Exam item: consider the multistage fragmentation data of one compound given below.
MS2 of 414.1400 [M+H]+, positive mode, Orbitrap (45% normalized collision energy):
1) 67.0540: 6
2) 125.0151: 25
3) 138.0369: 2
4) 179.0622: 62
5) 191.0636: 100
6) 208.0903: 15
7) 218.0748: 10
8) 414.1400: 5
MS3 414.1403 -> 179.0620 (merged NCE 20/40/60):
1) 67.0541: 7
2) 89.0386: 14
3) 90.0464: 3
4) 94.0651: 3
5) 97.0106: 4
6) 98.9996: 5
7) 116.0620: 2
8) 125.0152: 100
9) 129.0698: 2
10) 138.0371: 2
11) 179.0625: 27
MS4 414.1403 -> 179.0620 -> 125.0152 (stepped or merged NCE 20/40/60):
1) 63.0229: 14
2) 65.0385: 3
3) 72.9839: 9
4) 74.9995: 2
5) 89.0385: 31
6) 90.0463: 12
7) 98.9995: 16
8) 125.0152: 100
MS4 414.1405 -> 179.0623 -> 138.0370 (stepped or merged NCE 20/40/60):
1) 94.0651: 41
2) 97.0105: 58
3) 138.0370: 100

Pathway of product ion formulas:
C22H25ClN3OS+ -(C11H13N3OS)-> C11H12Cl+ -(C4H6)-> C7H6Cl+
{"formula": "C22H24ClN3OS", "smiles": "Cn1cc(-c2cccs2)nc1CCNC(=O)C1(c2ccc(Cl)cc2)CCCC1"}
